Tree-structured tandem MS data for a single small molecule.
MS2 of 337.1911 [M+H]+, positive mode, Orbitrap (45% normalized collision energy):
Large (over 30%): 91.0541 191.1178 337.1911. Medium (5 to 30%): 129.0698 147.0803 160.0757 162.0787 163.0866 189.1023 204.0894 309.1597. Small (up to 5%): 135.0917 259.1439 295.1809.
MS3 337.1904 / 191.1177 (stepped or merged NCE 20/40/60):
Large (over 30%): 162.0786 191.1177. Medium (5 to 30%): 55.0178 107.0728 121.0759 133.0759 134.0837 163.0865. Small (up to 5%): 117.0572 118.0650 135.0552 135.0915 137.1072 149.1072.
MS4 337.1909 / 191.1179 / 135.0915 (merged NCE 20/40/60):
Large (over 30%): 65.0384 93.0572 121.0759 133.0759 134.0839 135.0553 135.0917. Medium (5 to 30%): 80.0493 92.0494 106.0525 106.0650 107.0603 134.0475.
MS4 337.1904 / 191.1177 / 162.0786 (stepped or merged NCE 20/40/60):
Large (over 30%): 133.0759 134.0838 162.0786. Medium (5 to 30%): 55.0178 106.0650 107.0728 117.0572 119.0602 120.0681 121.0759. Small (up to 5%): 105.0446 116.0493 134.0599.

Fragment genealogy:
C21H25N2O2+, minus C10H10O gives C11H15N2O+, minus C3H4O gives C8H11N2+
C21H25N2O2+, minus C10H10O gives C11H15N2O+, minus C2H5 gives C9H10N2O+
Q: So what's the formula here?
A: C21H24N2O2
Q: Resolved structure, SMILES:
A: CCN1C(=O)CCc2cc(NC(=O)CCCc3ccccc3)ccc21
